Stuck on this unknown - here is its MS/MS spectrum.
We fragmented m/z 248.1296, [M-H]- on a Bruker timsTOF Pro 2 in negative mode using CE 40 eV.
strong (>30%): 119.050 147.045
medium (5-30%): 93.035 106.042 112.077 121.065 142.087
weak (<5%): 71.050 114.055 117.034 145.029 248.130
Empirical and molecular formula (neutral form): C14H19NO3. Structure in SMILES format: CC1(NC(=O)CCc2ccccc2O)CCOC1.
